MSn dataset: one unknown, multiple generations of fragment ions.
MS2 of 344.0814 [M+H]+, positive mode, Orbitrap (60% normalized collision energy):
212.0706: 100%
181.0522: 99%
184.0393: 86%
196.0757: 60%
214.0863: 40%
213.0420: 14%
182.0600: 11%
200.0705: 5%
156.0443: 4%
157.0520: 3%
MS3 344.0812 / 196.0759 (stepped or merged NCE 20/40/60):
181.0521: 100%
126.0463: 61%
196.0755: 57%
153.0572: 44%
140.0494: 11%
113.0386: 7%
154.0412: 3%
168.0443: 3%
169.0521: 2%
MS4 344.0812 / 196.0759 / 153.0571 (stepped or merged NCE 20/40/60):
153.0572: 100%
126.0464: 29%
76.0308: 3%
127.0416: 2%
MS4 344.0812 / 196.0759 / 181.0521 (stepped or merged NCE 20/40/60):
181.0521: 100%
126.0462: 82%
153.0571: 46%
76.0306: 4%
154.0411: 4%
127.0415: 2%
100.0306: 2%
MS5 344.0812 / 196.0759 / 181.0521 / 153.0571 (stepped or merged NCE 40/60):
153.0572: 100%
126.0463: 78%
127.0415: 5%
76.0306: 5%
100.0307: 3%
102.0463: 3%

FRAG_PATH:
C15H14N5O3S+, minus C2H4N4O2S gives C13H10NO+, minus C2H3O gives C11H7N+
C15H14N5O3S+, minus C2H4N4O2S gives C13H10NO+, minus CH3 gives C12H7NO+, minus CO gives C11H7N+
Molecular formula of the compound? C15H13N5O3S
Name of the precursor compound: 1-ethyl-2-oxo-N-(1H-1,2,4-triazol-3-yl)-1,2-dihydrobenzo[cd]indole-6-sulfonamide
Assigned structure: CCN1C(=O)c2cccc3c(S(=O)(=O)Nc4ncn[nH]4)ccc1c23
